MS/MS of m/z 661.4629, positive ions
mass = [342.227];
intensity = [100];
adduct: [2M+Na]+
formula: C17H29N5O
precursor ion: C34H58N10NaO2+
fragments: 342.227 C17H29N5NaO+
instrument: Bruker timsTOF Pro 2
collision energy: 20 eV
ccs: 259.9
